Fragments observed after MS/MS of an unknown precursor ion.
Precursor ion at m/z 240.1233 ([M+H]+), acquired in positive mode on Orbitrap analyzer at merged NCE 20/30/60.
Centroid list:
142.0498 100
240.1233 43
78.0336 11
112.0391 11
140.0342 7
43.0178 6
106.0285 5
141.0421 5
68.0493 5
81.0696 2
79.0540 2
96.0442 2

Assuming [M+H]+, subtracting the adduct gives 240.1233 - 1.0073 = 239.1160 Da for the neutral.
5 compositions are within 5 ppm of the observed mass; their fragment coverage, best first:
C12H17NO4 +1.1 ppm, 100%
C10H19F2NOS +2.0 ppm, 80%
C13H13N5 -4.5 ppm, 13%
C7H18ClN5O2 +4.7 ppm, 12%
m/z 112.0391 fits C12H17NO4 (as C5H6NO2+) and rules out C10H19F2NOS.
Note: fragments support C12H17NO4 best. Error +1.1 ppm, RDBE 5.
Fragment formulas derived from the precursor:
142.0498 C6H8NO3+, loss of C6H10O
140.0342 C6H6NO3+, loss of C6H12O
112.0391 C5H6NO2+, loss of C7H12O2
78.0336 C5H4N+, loss of C7H14O4
43.0178 C2H3O+, loss of C10H15NO3
Which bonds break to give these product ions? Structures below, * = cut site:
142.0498 *Oc1cc(C)[nH]c(=O)c1O*
140.0342 *Oc1cc(C)[nH]c(=O)c1O*
Compound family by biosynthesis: Alkaloids / Nicotinic acid alkaloids / Pyridine alkaloids
Verdict: Dihydroisoflavipucine, formula C12H17NO4, SMILES Cc1cc2c(c(=O)[nH]1)OC(C(O)CC(C)C)O2.
